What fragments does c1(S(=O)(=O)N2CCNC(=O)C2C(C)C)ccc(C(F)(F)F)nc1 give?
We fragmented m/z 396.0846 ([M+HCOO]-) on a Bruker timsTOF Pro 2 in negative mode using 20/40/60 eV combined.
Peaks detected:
mzs = [146.0221,162.0168,209.9842,350.0789]
intensities = [0.871,0.038,1.000,0.484]
CCS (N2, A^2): 177.0
